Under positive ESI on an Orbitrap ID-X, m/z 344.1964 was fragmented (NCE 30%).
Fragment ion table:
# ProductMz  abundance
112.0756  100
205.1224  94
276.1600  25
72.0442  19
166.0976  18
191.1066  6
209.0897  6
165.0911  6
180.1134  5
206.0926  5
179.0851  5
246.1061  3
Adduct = [M+H]+
Formula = C19H25N3O3
Smiles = C1(C)(C(=O)NCCn2cccn2)CCc2c(C)c(O)c(C)c(C)c2O1
